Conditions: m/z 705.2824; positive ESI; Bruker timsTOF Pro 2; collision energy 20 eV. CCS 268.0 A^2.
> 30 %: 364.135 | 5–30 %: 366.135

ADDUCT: [2M+Na]+
FORMULA: C17H24FNO3S
PRECURSOR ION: C34H48F2N2NaO6S2+
FRAGMENTS: 364.135 C17H24FNNaO3S+
